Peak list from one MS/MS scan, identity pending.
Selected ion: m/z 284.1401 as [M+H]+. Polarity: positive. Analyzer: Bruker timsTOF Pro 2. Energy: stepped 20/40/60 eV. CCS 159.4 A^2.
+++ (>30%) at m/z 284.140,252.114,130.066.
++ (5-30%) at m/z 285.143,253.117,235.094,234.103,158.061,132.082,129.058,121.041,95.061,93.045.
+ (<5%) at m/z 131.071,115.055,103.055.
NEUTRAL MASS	283.1321
FRAGMENTS	252.114 C15H14N3O+, 158.061 C10H8NO+, 130.066 C9H8N+, 121.041 C6H5N2O+, 95.061 C5H7N2+
NEUTRAL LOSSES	CH4O (methanol) to 252.114
FORMULA	C16H17N3O2
GROUPS	amide, methoxy, benzene ring
SMILES	COC1Cc2ccccc2N(C(=O)c2ccc(C)nn2)C1
